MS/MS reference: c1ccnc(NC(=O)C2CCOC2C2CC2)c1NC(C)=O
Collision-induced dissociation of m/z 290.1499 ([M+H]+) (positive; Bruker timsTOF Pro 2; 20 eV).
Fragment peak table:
178.062=100 [C8H8N3O2+] 152.082=99 [C7H10N3O+] 136.051=90 [C6H6N3O+] 290.150=67 [C15H20N3O3+] 204.114=37 [C11H14N3O+] 139.076=22 [C8H11O2+] 248.140=17 [C13H18N3O2+] 110.072=15 [C5H8N3+] 97.065=12 [C6H9O+] 111.080=12 [C7H11O+] 109.065=9 [C7H9O+] 220.109=7 [C11H14N3O2+] 93.070=5 [C7H9+] 162.103=5 [C9H12N3+] 81.070=4 [C6H9+] 95.086=3 [C7H11+]
